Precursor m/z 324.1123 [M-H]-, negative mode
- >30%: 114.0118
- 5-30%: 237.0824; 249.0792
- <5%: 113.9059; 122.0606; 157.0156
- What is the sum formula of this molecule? C15H20ClN3O3
- Output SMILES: c1(C(=O)N2CC3COCCC3(C(=O)NC)C2)cc(Cl)cn1C
- What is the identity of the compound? (3aR,7aR)-2-(4-chloro-1-methyl-1H-pyrrole-2-carbonyl)-N-methyl-octahydropyrano[3,4-c]pyrrole-7a-carboxamide
- Instrument: Bruker timsTOF Pro 2
- Collision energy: 40 eV
- CCS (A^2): 177.5
